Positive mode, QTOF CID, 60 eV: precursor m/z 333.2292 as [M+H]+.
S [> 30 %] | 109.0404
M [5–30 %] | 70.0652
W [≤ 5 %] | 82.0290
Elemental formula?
C18H28N4O2
Which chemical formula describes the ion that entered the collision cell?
C18H29N4O2+
Which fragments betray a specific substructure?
70.0652 = pyrrolinium (proline/pyrrolidine immonium)
Canonical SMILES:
Cc1c(C(=O)N2CCCC2C(=O)N(C)C)cnn1C1CCCCC1
Chemical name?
1-(1-cyclohexyl-5-methyl-1H-pyrazole-4-carbonyl)-N,N-dimethylpyrrolidine-2-carboxamide
